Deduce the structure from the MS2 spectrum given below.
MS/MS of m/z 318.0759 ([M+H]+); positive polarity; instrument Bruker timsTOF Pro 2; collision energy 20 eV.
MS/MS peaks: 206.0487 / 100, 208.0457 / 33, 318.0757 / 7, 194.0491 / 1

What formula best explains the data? C14H12ClN5O2
Identify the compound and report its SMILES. Cc1ccc(CNC(=O)c2ccon2)c(-n2cc(Cl)cn2)n1
